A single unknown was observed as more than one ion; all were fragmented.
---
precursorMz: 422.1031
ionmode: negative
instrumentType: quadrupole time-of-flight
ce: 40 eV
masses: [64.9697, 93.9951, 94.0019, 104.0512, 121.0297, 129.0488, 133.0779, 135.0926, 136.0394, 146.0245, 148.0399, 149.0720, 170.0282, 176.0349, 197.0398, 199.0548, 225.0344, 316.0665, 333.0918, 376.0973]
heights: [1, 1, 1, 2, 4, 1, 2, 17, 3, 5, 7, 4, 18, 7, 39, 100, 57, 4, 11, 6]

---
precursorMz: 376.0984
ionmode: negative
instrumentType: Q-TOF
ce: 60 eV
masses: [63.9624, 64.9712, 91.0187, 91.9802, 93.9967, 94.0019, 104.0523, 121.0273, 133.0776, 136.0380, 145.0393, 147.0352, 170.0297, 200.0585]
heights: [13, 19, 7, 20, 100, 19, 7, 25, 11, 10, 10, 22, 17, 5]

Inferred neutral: 377.1049 from 422.1031 as [M+HCOO]-; 377.1057 from 376.0984 as [M-H]-
FORMULA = C17H19N3O5S
FRAGMENTS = from the [M+HCOO]- precursor, 333.0918 C16H17N2O4S-; 199.0548 C8H11N2O2S-; 170.0282 C7H8NO2S-; 148.0399 C8H6NO2-; 135.0926 C8H11N2-
SMILES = CNS(=O)(=O)c1cccc(CNC(=O)NCc2ccc3c(c2)OCO3)c1
NAME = 3-[(1,3-dioxaindan-5-yl)methyl]-1-{[3-(methylsulfamoyl)phenyl]methyl}urea
